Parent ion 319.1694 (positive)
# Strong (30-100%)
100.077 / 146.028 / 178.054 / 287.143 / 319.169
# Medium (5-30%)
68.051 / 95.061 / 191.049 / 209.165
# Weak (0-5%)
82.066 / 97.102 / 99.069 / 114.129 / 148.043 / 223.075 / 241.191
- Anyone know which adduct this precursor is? [M+H]+
- Formula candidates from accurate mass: C14H26N2O4S (+2.5 ppm), C11H24F2N2O6 (+5.9 ppm), C16H24F2O4 (-6.7 ppm); 32 CHNOPSFCl formulas within 10 ppm
- Which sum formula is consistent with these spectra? C14H26N2O4S
- Elemental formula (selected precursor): C14H27N2O4S+
- Label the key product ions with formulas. 287.143 C13H23N2O3S+, 209.165 C12H21N2O+, 178.054 C6H12NO3S+, 146.028 C5H8NO2S+, 100.077 C5H10NO+, 97.102 C7H13+, 95.061 C5H7N2+, 68.051 C4H6N+
- NEUTRAL_LOSSES: CH4O (methanol) to 287.143
- Predicted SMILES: COC1CC(C(=O)NCC2CCC(C)C2)N(S(C)(=O)=O)C1
- Compound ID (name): (2R,4S)-1-methanesulfonyl-4-methoxy-N-[(3-methylcyclopentyl)methyl]pyrrolidine-2-carboxamide
- Which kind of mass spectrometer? Bruker timsTOF Pro 2
- Energy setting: stepped 20/40/60 eV
- CCS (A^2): 176.8
